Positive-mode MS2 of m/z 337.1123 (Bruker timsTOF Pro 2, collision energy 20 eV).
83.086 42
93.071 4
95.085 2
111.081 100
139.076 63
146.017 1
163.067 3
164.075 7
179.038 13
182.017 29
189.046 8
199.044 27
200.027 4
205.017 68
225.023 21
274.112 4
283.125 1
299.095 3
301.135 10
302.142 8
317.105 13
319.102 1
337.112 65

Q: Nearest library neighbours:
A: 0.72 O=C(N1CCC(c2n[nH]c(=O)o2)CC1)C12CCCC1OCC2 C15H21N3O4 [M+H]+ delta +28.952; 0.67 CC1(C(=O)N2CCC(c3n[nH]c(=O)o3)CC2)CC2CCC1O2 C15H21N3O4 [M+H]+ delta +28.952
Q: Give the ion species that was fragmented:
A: [M+H]+
Q: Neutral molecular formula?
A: C17H18ClFN2O2
Q: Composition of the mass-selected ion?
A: C17H19ClFN2O2+
Q: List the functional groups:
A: benzene ring; aryl fluoride; aryl chloride
Q: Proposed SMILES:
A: Fc1cccc(Cl)c1CCc1noc(C23CCCC2OCC3)n1
